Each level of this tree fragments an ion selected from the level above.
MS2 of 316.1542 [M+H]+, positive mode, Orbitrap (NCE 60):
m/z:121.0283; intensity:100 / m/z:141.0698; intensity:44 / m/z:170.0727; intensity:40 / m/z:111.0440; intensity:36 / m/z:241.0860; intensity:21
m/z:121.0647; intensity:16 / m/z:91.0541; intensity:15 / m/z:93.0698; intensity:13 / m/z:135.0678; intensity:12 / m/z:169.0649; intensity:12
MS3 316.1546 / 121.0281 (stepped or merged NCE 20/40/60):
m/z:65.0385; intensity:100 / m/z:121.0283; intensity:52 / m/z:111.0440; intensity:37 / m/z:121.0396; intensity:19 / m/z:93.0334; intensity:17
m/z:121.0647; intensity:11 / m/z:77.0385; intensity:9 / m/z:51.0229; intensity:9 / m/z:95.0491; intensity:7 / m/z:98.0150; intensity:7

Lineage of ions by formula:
C18H22NO4+, minus C11H17NO2 gives C7H5O2+
{"formula": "C18H21NO4", "smiles": "COCCNC(=O)c1cccc(OCCOc2ccccc2)c1"}
